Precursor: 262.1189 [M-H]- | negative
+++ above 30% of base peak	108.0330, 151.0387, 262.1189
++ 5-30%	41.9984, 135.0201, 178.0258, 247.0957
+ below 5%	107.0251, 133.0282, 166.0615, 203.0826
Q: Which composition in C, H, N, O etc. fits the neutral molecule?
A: C13H17N3O3
Q: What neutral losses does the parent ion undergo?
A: CH3 (a methyl radical) to 247.0957
Q: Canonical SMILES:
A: COc1ncc(NC(=O)C2CC2(C)C)cc1C(N)=O
Q: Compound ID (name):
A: 5-[(1S)-2,2-dimethylcyclopropaneamido]-2-methoxypyridine-3-carboxamide
Q: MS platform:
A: Orbitrap ID-X, MSn scans merged into one pseudo-MS2
Q: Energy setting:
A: stepped or merged NCE 20/30/40/60
